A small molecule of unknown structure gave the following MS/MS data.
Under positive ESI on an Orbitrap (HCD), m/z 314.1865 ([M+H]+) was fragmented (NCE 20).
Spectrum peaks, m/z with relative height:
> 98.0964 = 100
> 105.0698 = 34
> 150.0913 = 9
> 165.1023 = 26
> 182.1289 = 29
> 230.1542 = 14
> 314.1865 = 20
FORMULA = C18H23N3O2
SMILES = Cc1noc(C2(NC(=O)Cc3ccccc3C)CCCCC2)n1
